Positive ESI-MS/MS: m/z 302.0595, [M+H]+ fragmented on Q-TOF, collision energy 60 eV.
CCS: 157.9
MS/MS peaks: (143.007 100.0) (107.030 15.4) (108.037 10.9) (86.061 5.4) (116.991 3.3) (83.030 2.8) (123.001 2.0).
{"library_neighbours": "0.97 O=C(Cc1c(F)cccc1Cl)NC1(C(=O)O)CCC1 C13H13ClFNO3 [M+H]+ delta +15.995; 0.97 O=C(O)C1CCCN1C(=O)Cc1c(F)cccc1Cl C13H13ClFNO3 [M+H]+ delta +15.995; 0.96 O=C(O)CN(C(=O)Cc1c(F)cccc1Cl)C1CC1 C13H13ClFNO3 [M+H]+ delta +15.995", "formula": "C13H13ClFNO4", "fragments": "143.007 C7H5ClF+; 108.037 C7H5F+; 107.030 C7H4F+; 86.061 C4H8NO+", "smiles": "O=C(O)C1CN(C(=O)Cc2c(F)cccc2Cl)CCO1", "name": "4-[2-(2-chloro-6-fluorophenyl)acetyl]morpholine-2-carboxylic acid"}
